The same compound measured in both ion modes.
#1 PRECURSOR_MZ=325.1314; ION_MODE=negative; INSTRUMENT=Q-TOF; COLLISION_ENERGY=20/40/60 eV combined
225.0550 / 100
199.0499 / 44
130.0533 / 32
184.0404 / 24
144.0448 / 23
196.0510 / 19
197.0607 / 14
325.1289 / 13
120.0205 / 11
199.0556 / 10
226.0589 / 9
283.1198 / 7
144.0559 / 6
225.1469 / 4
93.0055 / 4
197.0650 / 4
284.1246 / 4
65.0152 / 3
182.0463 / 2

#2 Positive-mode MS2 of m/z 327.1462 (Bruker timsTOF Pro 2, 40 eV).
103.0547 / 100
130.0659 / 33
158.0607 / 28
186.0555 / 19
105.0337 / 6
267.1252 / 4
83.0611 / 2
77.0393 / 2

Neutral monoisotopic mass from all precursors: 326.1387 from 325.1314 as [M-H]-; 326.1389 from 327.1462 as [M+H]+.
Proposed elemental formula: C17H18N4O3
Exercise: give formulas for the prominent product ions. from the [M-H]- precursor, 283.1198 C15H15N4O2-; 196.0510 C11H6N3O-; 144.0559 C8H6N3-; 144.0448 C9H6NO-; 120.0205 C5H2N3O-
What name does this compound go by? N-(2-{5-[(2-phenyl-1,3-oxazol-4-yl)methyl]-1,2,4-oxadiazol-3-yl}propan-2-yl)acetamide
Structure, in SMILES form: CC(=O)NC(C)(C)c1noc(Cc2coc(-c3ccccc3)n2)n1
